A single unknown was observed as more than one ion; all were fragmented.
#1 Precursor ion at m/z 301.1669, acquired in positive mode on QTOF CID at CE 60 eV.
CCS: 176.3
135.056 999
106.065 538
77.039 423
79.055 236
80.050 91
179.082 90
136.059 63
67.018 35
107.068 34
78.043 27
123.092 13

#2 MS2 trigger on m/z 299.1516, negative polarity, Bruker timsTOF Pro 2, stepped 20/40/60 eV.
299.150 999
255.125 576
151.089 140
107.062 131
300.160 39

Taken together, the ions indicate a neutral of 300.1596 from 301.1669 as [M+H]+; 300.1589 from 299.1516 as [M-H]-.
Formula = C16H20N4O2
Fragments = from the [M-H]- precursor, 255.125 C14H15N4O-, 151.089 C8H11N2O-, 107.062 C6H7N2-
Name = rac-(5R,7S)-5,7-dimethyl-N-[(5-methylpyridin-2-yl)methyl]-1H,4H,5H,7H-pyrano[3,4-c]pyrazole-3-carboxamide
Smiles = Cc1ccc(CNC(=O)c2n[nH]c3c2CC(C)OC3C)nc1
